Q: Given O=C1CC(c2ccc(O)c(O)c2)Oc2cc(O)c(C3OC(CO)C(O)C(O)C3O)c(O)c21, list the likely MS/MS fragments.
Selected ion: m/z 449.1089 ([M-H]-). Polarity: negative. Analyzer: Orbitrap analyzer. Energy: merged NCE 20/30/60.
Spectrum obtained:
strong (>30%): 329.065 [C17H13O7-] 193.014 [C9H5O5-] 135.045 [C8H7O2-]
medium (5-30%): 359.075 [C18H15O8-] 223.024 [C10H7O6-] 165.019 [C8H5O4-] 151.003 [C7H3O4-] 125.024 [C6H5O3-]
